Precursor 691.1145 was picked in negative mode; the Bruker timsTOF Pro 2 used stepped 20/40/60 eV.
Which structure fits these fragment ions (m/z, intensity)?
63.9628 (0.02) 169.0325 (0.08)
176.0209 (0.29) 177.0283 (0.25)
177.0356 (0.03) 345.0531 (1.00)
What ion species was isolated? [2M-H]-
State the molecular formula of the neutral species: C14H13F3N2O3S
Output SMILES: Cc1cccc(CS(=O)(=O)Nc2cc(C(F)(F)F)c[nH]c2=O)c1
